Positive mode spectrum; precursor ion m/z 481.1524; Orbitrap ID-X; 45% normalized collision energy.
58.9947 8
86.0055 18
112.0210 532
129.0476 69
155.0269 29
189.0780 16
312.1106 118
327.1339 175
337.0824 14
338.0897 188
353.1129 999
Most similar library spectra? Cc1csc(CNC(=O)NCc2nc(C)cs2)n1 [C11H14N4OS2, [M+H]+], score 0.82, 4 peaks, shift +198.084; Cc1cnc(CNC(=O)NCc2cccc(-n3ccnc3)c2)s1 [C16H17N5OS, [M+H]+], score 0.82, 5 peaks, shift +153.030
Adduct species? [M+H]+
Formula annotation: C24H24N4O5S
Is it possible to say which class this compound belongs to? Organic oxygen compounds > Organooxygen compounds > Ethers
Groups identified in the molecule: methoxy, urea, benzene ring, pyridine, thiazole
Enter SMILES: N(C(=O)NC(C)c1nccs1)c1ccc(Oc2ccnc3cc(OC)c(OC)cc23)cc1OC
